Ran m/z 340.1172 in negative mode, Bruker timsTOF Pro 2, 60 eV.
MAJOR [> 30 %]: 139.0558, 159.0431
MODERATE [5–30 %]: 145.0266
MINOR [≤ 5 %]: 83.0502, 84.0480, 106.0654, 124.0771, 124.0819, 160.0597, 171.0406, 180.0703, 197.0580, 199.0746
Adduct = [M-H]-
Formula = C17H18F3NO3
Smiles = O=C(O)C1(C(=O)N2CCCC(c3cccc(C(F)(F)F)c3)C2)CC1
Name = 1-{3-[3-(trifluoromethyl)phenyl]piperidine-1-carbonyl}cyclopropane-1-carboxylic acid
